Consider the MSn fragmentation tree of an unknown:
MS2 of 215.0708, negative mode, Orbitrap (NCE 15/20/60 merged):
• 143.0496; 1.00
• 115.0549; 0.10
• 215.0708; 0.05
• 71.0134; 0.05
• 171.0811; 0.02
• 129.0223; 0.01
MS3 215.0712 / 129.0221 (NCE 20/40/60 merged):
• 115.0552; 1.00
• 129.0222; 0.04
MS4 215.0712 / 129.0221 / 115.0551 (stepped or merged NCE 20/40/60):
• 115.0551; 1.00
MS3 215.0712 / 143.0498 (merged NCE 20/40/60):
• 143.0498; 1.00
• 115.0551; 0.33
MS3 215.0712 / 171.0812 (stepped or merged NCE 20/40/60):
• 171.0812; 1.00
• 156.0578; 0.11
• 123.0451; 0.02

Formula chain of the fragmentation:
C13H11O3-, minus C3H4O2 gives C10H7O-
C13H11O3-, minus CO2 gives C12H11O-
adduct: [M-H]-
formula: C13H12O3
smiles: CC(Oc1ccc2ccccc2c1)C(=O)O
